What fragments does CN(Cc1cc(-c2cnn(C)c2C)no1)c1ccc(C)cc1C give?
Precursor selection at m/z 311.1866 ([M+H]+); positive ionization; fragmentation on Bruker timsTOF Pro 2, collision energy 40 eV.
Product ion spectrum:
m/z=105.0702, rel=2.6, ann=C8H9+
m/z=118.0656, rel=2.2, ann=C8H8N+
m/z=118.0783, rel=3.5, ann=C9H10+
m/z=120.0814, rel=45.0, ann=C8H10N+
m/z=132.0814, rel=9.5, ann=C9H10N+
m/z=133.0887, rel=10.6, ann=C9H11N+
m/z=134.0968, rel=20.3, ann=C9H12N+
m/z=135.1048, rel=100.0, ann=C9H13N+
m/z=148.1126, rel=82.4, ann=C10H14N+
